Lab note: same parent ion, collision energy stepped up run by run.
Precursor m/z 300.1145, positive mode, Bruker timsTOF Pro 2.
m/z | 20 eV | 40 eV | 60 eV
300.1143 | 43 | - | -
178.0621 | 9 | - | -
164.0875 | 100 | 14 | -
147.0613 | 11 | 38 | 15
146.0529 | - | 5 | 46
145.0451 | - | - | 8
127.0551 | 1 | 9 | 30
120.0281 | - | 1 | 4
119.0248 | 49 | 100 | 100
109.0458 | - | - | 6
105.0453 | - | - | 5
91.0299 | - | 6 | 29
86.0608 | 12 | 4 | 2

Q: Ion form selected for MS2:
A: [M+H]+
Q: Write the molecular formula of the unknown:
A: C16H14FN3O2
Q: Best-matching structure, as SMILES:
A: c1c(C(=O)N2CC(O)CC2c2ccc(F)cc2)c[nH]c1C#N
